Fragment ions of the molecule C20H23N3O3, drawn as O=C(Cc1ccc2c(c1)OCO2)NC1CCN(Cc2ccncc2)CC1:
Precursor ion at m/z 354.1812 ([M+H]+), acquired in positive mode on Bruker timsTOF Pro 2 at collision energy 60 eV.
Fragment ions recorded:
# large, > 30 %
135.044 [C8H7O2+], 92.049 [C6H6N+]
# medium, 5–30 %
175.123 [C11H15N2+], 147.091 [C9H11N2+], 121.076 [C7H9N2+], 106.065 [C7H8N+], 105.034 [C7H5O+], 93.057, 80.050 [C5H6N+], 77.039 [C6H5+]
# small, ≤ 5 %
107.060 [C6H7N2+], 65.040 [C5H5+]
